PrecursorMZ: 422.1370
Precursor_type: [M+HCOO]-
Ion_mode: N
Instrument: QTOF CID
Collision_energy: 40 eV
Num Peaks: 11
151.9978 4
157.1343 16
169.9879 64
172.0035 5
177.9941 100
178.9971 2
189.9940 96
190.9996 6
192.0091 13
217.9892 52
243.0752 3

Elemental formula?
C16H22F3N3O2S
Functional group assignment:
amide, thioether, pyridine, trifluoromethyl
Structure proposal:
C(C)(C)(C)NC(=O)CN(CC)C(=O)CSc1ccc(C(F)(F)F)cn1
Compound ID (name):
N-tert-butyl-2-(N-ethyl-2-{[5-(trifluoromethyl)pyridin-2-yl]sulfanyl}acetamido)acetamide
